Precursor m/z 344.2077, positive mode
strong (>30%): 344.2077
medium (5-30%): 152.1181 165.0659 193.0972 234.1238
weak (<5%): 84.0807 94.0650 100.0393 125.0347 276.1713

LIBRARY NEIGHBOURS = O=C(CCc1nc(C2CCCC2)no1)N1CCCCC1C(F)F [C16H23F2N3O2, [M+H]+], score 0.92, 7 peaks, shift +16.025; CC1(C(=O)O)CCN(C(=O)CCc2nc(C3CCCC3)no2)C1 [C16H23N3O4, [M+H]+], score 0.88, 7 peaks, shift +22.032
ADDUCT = [M+H]+
FORMULA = C18H25N5O2
FRAGMENTS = 234.1238 C12H16N3O2+, 193.0972 C10H13N2O2+, 165.0659 C8H9N2O2+, 152.1181 C8H14N3+
SMILES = O=C(CCc1nc(C2CCCC2)no1)N1CCC(n2cccn2)CC1
INSTRUMENT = Orbitrap ID-X
COLLISION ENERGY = 15% (normalized)
